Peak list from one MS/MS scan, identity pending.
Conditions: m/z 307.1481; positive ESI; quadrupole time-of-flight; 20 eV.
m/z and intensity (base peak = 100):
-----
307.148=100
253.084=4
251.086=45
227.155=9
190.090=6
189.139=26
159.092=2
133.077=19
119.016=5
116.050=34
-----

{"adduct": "[M+H]+", "formula": "C16H22N2O2S", "smiles": "CC(C)CN(Cc1ccccc1C#N)C1CCS(=O)(=O)C1"}
